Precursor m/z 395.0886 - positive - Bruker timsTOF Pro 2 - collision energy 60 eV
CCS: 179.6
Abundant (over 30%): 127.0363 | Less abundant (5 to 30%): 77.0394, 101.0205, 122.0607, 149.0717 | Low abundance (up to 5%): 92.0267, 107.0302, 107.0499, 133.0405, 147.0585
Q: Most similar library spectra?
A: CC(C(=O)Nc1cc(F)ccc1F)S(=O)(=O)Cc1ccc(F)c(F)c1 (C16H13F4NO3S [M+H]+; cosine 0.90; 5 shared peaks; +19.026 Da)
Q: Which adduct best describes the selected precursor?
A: [M+H]+
Q: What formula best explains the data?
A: C18H16F2N2O4S
Q: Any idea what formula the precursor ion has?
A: C18H17F2N2O4S+
Q: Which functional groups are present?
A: sulfone, methoxy, benzene ring, aryl fluoride
Q: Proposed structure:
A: COc1ccc(-c2noc(C(C)S(=O)(=O)Cc3ccc(F)c(F)c3)n2)cc1
